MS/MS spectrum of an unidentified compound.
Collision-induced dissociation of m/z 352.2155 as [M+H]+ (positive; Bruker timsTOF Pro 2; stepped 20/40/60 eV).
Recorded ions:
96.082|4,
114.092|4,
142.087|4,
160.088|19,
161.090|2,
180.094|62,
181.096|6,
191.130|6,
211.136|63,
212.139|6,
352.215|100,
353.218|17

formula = C17H26FN5O2
rdbe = 7
groups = amide, aniline nitrogen, pyrrolidine, pyrimidine
smiles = CN(CC1CC(F)CN1c1ccncn1)C(=O)CNC(=O)C(C)(C)C
